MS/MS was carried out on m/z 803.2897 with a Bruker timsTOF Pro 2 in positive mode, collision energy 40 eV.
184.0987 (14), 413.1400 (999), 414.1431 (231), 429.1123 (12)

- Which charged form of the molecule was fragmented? [2M+Na]+
- State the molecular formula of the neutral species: C19H20F2N4O3
